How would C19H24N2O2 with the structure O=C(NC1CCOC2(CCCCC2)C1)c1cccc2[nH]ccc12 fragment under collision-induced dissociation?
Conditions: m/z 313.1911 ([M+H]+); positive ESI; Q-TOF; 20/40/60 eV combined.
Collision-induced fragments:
>30% | 144.0450 [C9H6NO+] 116.0501 [C8H6N+] 313.1915 [C19H25N2O2+] 161.0716 [C9H9N2O+]
5-30% | 118.0656 [C8H8N+] 199.0869 [C12H11N2O+] 217.0981 [C12H13N2O2+] 153.1281 [C10H17O+]
